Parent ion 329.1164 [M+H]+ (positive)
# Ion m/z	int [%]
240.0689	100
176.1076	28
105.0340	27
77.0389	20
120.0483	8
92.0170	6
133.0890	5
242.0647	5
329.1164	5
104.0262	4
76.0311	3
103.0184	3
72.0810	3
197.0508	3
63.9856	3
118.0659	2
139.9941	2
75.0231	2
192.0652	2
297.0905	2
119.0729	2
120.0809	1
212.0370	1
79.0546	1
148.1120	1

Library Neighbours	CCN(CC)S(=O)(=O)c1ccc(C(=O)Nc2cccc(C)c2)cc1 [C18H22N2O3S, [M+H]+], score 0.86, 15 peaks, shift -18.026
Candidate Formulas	C14H20N2O5S (-0.5 ppm), C17H25ClS2 (+1.5 ppm), C10H14ClFN10 (+4.8 ppm); 68 CHNOPSFCl formulas within 10 ppm
Formula	C14H20N2O5S
Diagnostic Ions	105.0340 = benzoyl; 77.0389 = phenyl
Groups	ester; amide; methoxy; sulfonamide; benzene ring
Smiles	CCN(CC)S(=O)(=O)c1ccc(C(=O)NCC(=O)OC)cc1
Instrument	Bruker timsTOF Pro 2
Collision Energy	stepped 20/40/60 eV
Ccs	180.5
